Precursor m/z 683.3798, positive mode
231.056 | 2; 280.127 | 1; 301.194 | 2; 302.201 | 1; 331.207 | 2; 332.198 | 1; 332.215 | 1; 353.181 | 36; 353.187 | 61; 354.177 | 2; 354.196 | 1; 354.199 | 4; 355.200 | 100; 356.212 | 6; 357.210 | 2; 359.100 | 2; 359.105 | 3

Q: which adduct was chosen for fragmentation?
[2M+Na]+
What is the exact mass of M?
330.1943
From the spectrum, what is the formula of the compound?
C19H26N2O3
SMILES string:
CNC(=O)CC1(O)CCCN(C(=O)c2ccc(C)c3c2CCC3)C1
Instrument:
Bruker timsTOF Pro 2
Energy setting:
40 eV
CCS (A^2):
260.5
